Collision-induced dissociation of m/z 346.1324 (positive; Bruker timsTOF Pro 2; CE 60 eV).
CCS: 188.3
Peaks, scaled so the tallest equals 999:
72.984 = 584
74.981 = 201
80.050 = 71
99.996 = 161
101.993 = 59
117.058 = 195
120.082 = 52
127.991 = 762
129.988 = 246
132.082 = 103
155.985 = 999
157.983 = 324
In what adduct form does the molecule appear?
[M+H]+
Determine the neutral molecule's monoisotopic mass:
345.1244
Formula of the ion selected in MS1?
C18H21ClN3O2+
Key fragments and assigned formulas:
155.985 C6H3ClNO2+, 132.082 C9H10N+, 127.991 C5H3ClNO+, 120.082 C8H10N+, 117.058 C8H7N+, 99.996 C4H3ClN+, 80.050 C5H6N+
The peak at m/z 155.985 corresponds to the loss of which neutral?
C12H18N2
Provide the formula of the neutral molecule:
C18H20ClN3O2
Structure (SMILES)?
CC(C)Oc1ncc(C(=O)N2CCCC2c2ccccn2)cc1Cl
